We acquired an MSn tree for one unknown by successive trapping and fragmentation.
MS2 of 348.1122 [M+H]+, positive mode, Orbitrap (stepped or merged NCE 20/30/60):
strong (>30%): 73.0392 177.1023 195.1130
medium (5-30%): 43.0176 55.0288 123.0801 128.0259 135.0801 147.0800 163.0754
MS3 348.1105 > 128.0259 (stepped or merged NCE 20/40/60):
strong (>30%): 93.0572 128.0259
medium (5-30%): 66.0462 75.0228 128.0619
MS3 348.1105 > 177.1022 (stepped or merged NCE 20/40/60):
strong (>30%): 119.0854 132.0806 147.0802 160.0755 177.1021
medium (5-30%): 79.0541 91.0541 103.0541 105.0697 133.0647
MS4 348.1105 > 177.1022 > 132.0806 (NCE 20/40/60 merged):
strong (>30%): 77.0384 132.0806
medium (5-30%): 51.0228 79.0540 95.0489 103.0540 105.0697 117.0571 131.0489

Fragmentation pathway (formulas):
C17H19ClN3O3+ -(C11H12N2O3)-> C6H7ClN+
C17H19ClN3O3+ -(C7H6ClNO2)-> C10H13N2O+ -(CH3NO)-> C9H10N+
1. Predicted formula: C17H18ClN3O3
2. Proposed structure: Cc1cccc(OCC(=O)NNC(=O)Nc2cccc(Cl)c2)c1C
